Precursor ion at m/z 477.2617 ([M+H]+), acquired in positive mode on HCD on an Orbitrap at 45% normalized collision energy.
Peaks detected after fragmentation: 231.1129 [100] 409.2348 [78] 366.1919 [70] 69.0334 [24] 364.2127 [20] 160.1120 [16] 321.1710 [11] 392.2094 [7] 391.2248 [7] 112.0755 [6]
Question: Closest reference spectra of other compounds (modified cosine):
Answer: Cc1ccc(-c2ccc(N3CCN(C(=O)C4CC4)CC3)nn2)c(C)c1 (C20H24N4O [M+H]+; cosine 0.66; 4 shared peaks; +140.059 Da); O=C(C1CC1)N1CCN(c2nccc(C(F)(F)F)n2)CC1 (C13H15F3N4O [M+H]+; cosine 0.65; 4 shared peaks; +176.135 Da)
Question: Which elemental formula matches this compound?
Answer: C26H32N6O3
Question: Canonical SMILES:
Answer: NC(=O)C1CCCN(c2ccc(C(=O)Nc3ccc(N4CCN(C(=O)C5CC5)CC4)nc3)cc2)C1
